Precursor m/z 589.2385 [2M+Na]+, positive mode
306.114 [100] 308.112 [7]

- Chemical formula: C14H21NO3S
- Fragment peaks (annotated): 306.114 C14H21NNaO3S+
- Which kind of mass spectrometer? Bruker timsTOF Pro 2
- Which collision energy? 20/40/60 eV combined
- Collision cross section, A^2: 250.4
